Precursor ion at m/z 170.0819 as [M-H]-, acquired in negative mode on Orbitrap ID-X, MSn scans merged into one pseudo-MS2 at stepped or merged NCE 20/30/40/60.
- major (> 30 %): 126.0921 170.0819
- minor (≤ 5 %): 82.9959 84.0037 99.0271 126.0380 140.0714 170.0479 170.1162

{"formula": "C8H13NO3", "fragments": "126.0921 C7H12NO-", "smiles": "CN1CC(C)(C(=O)O)CCC1=O"}
